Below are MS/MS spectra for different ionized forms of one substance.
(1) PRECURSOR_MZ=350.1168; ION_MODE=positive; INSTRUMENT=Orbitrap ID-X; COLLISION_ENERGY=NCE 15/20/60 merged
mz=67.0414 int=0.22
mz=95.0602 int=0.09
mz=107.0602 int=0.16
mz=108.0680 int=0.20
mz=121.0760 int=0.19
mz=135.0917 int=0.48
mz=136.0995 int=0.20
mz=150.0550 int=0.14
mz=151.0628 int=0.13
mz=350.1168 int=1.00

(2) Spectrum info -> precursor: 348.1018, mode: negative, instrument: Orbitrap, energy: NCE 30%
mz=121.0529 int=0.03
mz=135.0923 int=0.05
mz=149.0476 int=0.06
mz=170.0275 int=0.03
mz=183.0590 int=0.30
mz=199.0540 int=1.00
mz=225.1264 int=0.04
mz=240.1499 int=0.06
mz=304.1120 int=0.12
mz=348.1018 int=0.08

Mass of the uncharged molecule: 349.1095 from 350.1168 as [M+H]+, 349.1091 from 348.1018 as [M-H]-.
Q: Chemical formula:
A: C16H19N3O4S
Q: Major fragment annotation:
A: from the [M-H]- precursor, 304.1120 C15H18N3O2S-; 199.0540 C8H11N2O2S-; 183.0590 C8H11N2OS-; 149.0476 C8H7NO2-; 135.0923 C8H11N2-
Q: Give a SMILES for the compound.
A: CN(c1ccc(C(=O)O)cc1)S(=O)(=O)c1c2c(nn1C)CCCC2
